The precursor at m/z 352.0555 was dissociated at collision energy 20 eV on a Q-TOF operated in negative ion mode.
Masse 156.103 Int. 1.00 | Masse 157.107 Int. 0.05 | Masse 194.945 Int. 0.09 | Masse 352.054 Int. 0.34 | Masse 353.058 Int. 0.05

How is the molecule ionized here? [M-H]-
Exact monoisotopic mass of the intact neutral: 353.0627
Chemical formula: C16H20BrNO3
Formula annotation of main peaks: 194.945 C8H4BrO-, 156.103 C8H14NO2-
Enter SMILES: O=C(O)CCC1CCCN(C(=O)Cc2cccc(Br)c2)C1
State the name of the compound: 3-{1-[2-(3-bromophenyl)acetyl]piperidin-3-yl}propanoic acid
